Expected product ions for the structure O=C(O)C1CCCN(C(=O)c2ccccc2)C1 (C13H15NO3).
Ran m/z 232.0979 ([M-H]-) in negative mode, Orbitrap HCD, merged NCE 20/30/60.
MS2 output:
strong (>30%): 188.1075 [C12H14NO-] 232.0971 [C13H14NO3-]
medium (5-30%): 41.9982 [CNO-] 120.0453 [C7H6NO-]
